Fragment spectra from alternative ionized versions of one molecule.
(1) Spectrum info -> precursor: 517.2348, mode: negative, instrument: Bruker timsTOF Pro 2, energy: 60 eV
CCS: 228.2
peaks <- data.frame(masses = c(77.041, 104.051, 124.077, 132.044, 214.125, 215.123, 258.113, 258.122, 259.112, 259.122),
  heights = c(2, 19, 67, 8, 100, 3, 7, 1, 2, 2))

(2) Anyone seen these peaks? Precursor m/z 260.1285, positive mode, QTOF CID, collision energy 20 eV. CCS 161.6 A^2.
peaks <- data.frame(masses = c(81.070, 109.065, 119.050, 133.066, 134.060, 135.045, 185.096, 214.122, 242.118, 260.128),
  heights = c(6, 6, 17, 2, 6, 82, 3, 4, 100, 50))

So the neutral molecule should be 259.1210 from 517.2348 as [2M-H]-; 259.1212 from 260.1285 as [M+H]+.
Candidate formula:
C15H17NO3
What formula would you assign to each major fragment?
from the [2M-H]- precursor, 258.113 C15H16NO3-; 214.125 C14H16NO-; 132.044 C8H6NO-; 124.077 C7H10NO-; 104.051 C7H6N-
Please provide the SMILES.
O=C(O)c1cccc(CNC(=O)C2CC2C2CC2)c1
